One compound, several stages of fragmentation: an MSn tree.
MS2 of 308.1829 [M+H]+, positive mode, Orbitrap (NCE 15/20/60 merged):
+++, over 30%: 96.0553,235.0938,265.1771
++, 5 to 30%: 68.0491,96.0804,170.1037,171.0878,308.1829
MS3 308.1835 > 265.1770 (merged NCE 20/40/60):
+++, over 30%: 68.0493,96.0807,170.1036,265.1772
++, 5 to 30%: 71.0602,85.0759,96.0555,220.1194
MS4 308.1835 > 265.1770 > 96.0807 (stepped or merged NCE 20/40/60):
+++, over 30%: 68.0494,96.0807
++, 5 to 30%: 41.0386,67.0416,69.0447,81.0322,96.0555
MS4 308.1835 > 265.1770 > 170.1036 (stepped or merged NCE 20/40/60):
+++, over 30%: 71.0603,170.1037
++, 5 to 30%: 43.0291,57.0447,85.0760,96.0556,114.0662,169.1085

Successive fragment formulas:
C13H22N7O2+ -(CHNO)-> C12H21N6O+ -(C6H11N5O)-> C6H10N+
C13H22N7O2+ -(CHNO)-> C12H21N6O+ -(C6H9N)-> C6H12N5O+
Formula	C13H21N7O2
Smiles	c1(OC)nc(N(C)C)nc(N(C#N)CC(=O)N(CC)CC)n1
